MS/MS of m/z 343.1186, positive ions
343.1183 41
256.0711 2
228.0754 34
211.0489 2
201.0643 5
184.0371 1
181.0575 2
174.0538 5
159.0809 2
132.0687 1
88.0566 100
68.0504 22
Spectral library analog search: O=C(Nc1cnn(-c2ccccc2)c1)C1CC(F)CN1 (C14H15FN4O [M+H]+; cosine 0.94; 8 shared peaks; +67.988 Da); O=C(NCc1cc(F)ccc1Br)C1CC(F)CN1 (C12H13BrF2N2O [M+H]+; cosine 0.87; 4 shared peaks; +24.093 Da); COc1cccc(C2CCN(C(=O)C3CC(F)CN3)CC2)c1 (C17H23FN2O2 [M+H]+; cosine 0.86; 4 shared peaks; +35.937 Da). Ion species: [M+H]+. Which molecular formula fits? C15H14F4N4O. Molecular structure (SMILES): O=C(Nc1cnn(-c2ccc(C(F)(F)F)cc2)c1)C1CC(F)CN1. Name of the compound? (2R,4S)-4-fluoro-N-{1-[4-(trifluoromethyl)phenyl]-1H-pyrazol-4-yl}pyrrolidine-2-carboxamide. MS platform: Bruker timsTOF Pro 2. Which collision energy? stepped 20/40/60 eV. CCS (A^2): 189.5.
